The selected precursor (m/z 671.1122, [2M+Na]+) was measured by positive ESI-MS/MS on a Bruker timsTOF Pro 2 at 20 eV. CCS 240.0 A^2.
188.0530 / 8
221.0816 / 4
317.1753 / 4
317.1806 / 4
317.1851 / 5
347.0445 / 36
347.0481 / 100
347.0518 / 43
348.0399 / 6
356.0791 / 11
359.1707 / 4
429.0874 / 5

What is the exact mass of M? 324.0602. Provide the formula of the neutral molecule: C14H16N2O3S2.
